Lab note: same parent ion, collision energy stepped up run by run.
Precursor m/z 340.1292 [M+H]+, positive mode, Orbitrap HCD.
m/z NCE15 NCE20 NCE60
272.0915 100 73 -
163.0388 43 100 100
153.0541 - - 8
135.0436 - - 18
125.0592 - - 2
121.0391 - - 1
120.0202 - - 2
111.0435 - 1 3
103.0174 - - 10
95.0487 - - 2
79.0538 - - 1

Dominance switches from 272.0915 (C15H14NO4+) to 163.0388 (C9H7O3+) across the collision energy range.
Q: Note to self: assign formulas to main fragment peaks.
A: 272.0915 C15H14NO4+, 163.0388 C9H7O3+, 135.0436 C8H7O2+, 103.0174 C7H3O+
Q: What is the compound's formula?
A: C18H17N3O4
Q: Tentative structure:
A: COC(=O)c1ccc(C(=O)NCC(c2ccco2)n2cccn2)cc1
